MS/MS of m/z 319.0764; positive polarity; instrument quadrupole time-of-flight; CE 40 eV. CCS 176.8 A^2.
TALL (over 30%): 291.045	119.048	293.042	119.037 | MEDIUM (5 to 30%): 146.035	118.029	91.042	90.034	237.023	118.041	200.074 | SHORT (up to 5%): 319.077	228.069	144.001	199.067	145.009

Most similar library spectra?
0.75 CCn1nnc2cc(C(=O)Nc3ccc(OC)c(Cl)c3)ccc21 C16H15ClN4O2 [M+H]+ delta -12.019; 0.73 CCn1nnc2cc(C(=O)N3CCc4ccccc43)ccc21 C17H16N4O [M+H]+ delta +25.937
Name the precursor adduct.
[M+H]+
Write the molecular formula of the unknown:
C15H12ClFN4O
Deduce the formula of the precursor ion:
C15H13ClFN4O+
What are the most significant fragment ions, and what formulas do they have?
291.045 C13H9ClFN4O+, 146.035 C7H4N3O+, 144.001 C6H4ClFN+, 118.029 C7H4NO+, 90.034 C6H4N+
Which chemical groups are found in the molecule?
amide; benzene ring; aryl fluoride; aryl chloride
Inferred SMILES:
CCn1nnc2cc(C(=O)Nc3cccc(Cl)c3F)ccc21
